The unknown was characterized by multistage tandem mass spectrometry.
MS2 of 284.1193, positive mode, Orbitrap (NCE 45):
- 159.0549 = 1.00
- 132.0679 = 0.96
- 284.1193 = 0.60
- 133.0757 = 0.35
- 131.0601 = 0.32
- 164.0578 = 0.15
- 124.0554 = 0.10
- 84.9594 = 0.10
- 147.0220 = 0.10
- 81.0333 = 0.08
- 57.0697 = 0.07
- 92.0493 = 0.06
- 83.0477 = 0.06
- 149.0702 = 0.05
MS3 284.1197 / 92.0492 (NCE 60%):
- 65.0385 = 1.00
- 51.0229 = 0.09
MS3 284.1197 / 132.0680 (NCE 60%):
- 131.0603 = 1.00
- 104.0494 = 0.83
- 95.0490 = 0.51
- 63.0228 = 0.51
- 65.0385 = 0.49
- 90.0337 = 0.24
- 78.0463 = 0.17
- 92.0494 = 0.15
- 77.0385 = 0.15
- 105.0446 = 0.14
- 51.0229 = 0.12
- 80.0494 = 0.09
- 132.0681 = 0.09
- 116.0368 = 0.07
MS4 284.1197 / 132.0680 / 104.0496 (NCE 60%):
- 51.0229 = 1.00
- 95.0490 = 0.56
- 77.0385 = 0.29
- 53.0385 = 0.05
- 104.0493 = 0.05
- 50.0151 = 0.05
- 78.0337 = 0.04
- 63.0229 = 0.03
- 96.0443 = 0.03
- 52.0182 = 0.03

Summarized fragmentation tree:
C16H15FN3O+, minus C10H9FN2O gives C6H6N+
C16H15FN3O+, minus C8H7FNO gives C8H8N2+, minus CH2N gives C7H6N+
Adduct	[M+H]+
Formula	C16H14FN3O
Smiles	Cc1ccc(F)cc1NC(=O)c1ccc2c(c1)ncn2C
Name	N-(5-fluoro-2-methylphenyl)-1-methyl-1H-1,3-benzodiazole-5-carboxamide
